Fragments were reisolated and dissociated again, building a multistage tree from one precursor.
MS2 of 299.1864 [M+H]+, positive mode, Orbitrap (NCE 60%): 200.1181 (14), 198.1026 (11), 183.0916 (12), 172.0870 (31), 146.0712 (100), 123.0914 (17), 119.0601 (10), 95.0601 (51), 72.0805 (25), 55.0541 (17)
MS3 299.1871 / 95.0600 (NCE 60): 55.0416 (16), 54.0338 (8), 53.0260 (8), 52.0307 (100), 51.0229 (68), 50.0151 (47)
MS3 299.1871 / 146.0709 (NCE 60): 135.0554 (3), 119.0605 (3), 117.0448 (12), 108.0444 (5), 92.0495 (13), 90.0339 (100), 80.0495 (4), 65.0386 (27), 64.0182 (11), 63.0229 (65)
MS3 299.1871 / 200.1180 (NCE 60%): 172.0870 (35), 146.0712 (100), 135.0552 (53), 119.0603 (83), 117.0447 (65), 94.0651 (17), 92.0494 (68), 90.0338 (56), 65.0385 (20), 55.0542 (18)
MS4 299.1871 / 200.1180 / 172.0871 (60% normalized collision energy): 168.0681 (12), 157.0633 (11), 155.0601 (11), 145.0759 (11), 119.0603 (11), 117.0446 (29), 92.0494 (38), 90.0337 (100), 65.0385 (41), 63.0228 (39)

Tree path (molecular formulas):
C17H23N4O+, minus C12H16N2O gives C5H7N2+
C17H23N4O+, minus C9H15NO gives C8H8N3+
C17H23N4O+, minus C5H9NO gives C12H14N3+, minus C2H4 gives C10H10N3+
Determine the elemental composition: C17H22N4O
Compound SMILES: Cc1ccc(C#N)c(N2CCC(C(=O)N3CCCC3)CC2)n1
